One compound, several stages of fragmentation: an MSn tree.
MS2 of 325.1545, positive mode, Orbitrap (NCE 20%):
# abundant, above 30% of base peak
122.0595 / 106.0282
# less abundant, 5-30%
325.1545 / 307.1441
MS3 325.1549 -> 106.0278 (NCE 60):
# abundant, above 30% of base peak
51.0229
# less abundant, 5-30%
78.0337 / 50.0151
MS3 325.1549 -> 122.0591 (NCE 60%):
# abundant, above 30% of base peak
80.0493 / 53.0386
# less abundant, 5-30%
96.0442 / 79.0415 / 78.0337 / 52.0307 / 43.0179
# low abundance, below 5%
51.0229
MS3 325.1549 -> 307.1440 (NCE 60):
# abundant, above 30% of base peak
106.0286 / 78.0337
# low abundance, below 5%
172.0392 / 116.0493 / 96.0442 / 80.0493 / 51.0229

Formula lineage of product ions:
C19H21N2O3+ -(C13H17NO2)-> C6H4NO+
C19H21N2O3+ -(C12H13NO2)-> C7H8NO+
C19H21N2O3+ -(H2O)-> C19H19N2O2+
adduct: [M+H]+
formula: C19H20N2O3
smiles: CCCCN1C(=O)C(O)(CC(=O)c2cccnc2)c2ccccc21
